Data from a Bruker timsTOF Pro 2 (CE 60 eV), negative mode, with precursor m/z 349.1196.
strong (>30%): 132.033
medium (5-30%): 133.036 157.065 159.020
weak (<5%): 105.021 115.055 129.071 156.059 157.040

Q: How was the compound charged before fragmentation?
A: [M-H]-
Q: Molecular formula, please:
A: C20H18N2O4
Q: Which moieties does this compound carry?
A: carboxylic acid; amide; methoxy; nitrile; benzene ring
Q: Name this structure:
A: 2-{[(5-cyano-2-methoxyphenyl)carbamoyl]methyl}-2,3-dihydro-1H-indene-2-carboxylic acid
Q: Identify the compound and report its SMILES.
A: COc1ccc(C#N)cc1NC(=O)CC1(C(=O)O)Cc2ccccc2C1
